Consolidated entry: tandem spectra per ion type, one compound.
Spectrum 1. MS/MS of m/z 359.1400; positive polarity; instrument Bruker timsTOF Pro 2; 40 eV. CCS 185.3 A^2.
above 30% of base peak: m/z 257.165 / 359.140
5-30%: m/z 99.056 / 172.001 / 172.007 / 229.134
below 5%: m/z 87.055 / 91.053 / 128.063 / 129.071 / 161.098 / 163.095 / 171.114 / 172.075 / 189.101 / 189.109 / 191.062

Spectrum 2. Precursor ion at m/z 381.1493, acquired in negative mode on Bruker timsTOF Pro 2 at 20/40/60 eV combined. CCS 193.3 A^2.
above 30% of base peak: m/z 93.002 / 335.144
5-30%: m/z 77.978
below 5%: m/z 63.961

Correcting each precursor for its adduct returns 336.1508 from 359.1400 as [M+Na]+, 336.1511 from 381.1493 as [M+HCOO]-.
{"formula": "C17H24N2O3S", "fragments": "from the [M+Na]+ precursor, 257.165 C16H21N2O+, 229.134 C14H17N2O+, 172.007 C6H6NO3S+, 99.056 C4H7N2O+, 87.055 C3H7N2O+", "smiles": "CS(=O)(=O)CCNC(=O)N1CC(c2ccccc2)C2(CCC2)C1", "name": "N-(2-methanesulfonylethyl)-8-phenyl-6-azaspiro[3.4]octane-6-carboxamide"}
